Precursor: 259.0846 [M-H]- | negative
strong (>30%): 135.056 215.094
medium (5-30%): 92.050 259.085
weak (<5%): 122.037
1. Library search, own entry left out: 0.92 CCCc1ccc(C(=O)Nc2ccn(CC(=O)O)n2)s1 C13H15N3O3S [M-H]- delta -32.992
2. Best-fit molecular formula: C12H12N4O3
3. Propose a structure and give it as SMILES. Cc1cccc(C(=O)Nc2ccn(CC(=O)O)n2)n1
4. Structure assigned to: 2-[3-(6-methylpyridine-2-amido)-1H-pyrazol-1-yl]acetic acid
5. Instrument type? Bruker timsTOF Pro 2
6. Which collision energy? stepped 20/40/60 eV
